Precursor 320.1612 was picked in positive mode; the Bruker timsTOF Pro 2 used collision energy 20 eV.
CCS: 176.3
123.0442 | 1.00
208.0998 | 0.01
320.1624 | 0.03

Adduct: [M+H]+. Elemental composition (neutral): C16H21N3O4. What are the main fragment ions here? 123.0442 C7H7O2+. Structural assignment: CC(C)c1nnc(C2COCCN2C(=O)c2cc(C)oc2C)o1.
